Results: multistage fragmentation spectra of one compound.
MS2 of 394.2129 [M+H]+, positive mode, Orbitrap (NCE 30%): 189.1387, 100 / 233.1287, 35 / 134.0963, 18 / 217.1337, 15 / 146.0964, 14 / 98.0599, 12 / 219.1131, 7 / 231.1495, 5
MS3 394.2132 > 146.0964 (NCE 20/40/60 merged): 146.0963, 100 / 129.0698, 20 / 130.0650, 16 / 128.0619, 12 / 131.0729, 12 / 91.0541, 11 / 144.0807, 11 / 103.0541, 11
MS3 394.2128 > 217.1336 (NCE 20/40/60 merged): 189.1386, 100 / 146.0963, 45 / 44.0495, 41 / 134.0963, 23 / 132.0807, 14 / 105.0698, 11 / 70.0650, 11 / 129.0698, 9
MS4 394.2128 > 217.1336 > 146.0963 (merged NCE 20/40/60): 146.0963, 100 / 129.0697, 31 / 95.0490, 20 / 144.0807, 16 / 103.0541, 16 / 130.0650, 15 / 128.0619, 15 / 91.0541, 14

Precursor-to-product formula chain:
C23H28N3O3+ -(C13H16N2O3)-> C10H12N+
C23H28N3O3+ -(C10H11NO2)-> C13H17N2O+ -(C3H5NO)-> C10H12N+
{"formula": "C23H27N3O3", "smiles": "c1ccccc1CC1C(=O)NCCCN1CCC(=O)N1CCOc2ccccc21"}
